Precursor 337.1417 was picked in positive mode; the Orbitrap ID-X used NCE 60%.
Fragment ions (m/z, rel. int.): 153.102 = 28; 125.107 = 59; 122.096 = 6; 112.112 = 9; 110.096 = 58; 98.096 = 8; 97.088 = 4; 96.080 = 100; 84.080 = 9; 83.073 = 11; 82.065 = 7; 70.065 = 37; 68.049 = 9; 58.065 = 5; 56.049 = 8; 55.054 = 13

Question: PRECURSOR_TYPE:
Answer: [M+H]+
Question: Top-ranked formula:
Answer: C16H21ClN4O2
Question: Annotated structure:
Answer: O=C1C(N2CCC(Oc3ncc(Cl)cn3)CC2)CCN1C1CC1
